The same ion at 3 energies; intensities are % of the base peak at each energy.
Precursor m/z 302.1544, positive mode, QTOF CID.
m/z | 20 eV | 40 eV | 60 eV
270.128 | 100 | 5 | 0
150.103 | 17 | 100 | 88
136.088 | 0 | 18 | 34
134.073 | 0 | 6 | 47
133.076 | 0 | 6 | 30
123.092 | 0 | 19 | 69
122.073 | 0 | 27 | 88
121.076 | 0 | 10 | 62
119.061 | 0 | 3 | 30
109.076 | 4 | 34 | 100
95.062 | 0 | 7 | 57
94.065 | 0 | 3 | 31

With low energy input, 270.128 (C12H20N3O2S+) is the prominent product ion; with high energy input, 109.076 (C6H9N2+) is.
Which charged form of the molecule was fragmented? [M+H]+
Which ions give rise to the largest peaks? 270.128 C12H20N3O2S+, 150.103 C8H12N3+, 136.088 C7H10N3+, 133.076 C8H9N2+, 123.092 C7H11N2+, 122.073 C6H8N3+, 121.076 C7H9N2+, 119.061 C7H7N2+
Deduce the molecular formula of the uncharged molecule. C13H23N3O3S
Name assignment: 5-(2-methoxy-2-methylpropanesulfonyl)-1-methyl-1H,4H,5H,6H,7H,8H-pyrazolo[4,3-c]azepine
Elucidated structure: COC(C)(C)CS(=O)(=O)N1CCCc2c(cnn2C)C1
